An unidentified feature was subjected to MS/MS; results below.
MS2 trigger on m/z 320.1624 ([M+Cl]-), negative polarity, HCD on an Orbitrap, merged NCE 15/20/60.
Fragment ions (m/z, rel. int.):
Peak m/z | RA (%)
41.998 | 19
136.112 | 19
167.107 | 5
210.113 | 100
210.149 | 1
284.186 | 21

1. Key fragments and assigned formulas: 284.186 C15H26NO4-, 210.113 C11H16NO3-, 167.107 C10H15O2-, 136.112 C9H14N-, 41.998 CNO-
2. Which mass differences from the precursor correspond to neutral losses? ClH (hydrogen chloride) to 284.186
3. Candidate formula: C15H27NO4
4. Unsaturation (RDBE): 3
5. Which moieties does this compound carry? carboxylic acid, carbamate
6. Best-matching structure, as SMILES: CC(C)(C)OC(=O)NC(CCC1CCCCC1)C(=O)O
7. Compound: N-Boc-(R)-2-amino-4-cyclohexylbutanoic acid
